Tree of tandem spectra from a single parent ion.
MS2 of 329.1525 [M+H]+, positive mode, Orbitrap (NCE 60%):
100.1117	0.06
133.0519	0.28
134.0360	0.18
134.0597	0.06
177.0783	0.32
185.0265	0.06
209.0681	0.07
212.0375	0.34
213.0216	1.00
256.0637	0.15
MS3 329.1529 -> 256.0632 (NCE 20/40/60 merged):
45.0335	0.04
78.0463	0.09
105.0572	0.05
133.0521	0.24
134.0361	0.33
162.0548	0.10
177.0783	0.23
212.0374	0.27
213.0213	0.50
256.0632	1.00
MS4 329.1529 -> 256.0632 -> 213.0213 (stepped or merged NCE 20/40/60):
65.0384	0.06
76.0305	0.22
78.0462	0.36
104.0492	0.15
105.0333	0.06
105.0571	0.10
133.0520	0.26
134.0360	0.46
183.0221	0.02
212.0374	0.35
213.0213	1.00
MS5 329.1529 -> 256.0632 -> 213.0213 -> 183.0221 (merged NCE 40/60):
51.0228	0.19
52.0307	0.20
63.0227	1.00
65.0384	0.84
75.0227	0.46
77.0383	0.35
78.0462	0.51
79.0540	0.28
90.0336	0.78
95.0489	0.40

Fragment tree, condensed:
C15H25N2O4S+ -(C4H11N)-> C11H14NO4S+ -(C2H5N)-> C9H9O4S+
FORMULA: C15H24N2O4S
CLASS: Benzenoids > Benzene and substituted derivatives > Benzenesulfonyl compounds
SMILES: CCN(CC)CCNC(=O)c1cc(S(C)(=O)=O)ccc1OC
NAME: tiapride
